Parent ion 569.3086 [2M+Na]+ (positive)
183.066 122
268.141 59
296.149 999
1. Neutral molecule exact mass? 273.1590
2. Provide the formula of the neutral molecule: C14H19N5O
3. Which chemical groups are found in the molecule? amide; benzene ring
4. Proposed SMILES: CN(Cc1nnn(CCCC)n1)C(=O)c1ccccc1
5. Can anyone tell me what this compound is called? N-[(2-butyl-2H-1,2,3,4-tetrazol-5-yl)methyl]-N-methylbenzamide
6. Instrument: Bruker timsTOF Pro 2
7. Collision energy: 40 eV
8. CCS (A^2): 244.8
